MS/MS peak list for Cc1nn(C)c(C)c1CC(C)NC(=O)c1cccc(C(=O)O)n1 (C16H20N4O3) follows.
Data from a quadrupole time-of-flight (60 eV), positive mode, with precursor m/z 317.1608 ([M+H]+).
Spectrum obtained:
77.0395/5  80.0509/14  82.0660/11  91.0553/5  94.0659/57  95.0610/5  95.0734/31  108.0812/9  109.0770/60  110.0973/5  111.0922/24  121.0768/22  123.0924/100  135.0924/30  136.0999/32  151.1236/57
CCS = 166.2
